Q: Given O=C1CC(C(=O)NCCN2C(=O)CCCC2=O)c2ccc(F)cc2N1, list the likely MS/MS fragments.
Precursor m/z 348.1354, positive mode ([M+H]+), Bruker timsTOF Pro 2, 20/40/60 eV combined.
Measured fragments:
large [>30%]: m/z 348.136,235.088,164.051,146.040,140.071
medium [5-30%]: m/z 157.098,139.087
Collision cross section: 175.0
